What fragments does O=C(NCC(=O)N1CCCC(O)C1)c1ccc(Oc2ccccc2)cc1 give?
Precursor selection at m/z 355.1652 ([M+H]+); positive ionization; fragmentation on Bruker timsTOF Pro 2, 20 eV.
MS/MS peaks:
# medium, 5–30 %
254.0819 [C15H12NO3+], 84.0808 [C5H10N+]
# large, > 30 %
102.0916 [C5H12NO+], 197.0604 [C13H9O2+]
CCS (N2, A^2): 192.7
